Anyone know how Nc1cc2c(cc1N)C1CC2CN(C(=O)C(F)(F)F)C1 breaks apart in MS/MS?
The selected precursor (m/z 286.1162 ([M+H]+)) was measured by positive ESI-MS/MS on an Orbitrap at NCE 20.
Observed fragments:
MAJOR (over 30%)	286.1162
MODERATE (5 to 30%)	269.0898 / 173.1073 / 156.0806
